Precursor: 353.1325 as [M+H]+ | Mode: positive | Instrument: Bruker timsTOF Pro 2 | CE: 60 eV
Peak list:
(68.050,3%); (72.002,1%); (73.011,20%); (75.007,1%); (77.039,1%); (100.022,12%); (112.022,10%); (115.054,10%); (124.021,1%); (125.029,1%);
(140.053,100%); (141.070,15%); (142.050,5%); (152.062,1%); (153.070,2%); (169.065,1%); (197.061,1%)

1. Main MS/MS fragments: 141.070 C11H9+, 140.053 C7H10NS+, 100.022 C4H6NS+
2. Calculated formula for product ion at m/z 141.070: C11H9+
3. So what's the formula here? C20H20N2O2S
4. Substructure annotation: amide; benzene ring; thiazole
5. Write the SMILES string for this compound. Cc1csc(C(C)(C)NC(=O)c2cccc(Oc3ccccc3)c2)n1
